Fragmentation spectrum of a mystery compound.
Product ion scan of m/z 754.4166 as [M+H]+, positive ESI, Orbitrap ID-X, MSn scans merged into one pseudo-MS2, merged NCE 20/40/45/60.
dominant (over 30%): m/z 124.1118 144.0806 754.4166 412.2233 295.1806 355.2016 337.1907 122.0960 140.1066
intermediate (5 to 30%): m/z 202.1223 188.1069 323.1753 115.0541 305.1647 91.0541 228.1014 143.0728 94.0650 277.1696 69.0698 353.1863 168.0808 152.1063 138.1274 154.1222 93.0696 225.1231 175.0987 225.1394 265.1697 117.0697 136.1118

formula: C43H55N5O7
name: Desacetylvinblastine amide
smiles: CCC1(O)CC2CN(CCc3c([nH]c4ccccc34)C(C(=O)OC)(c3cc4c(cc3OC)N(C)C3C(O)(C(N)=O)C(O)C5(CC)C=CCN6CCC43C65)C2)C1
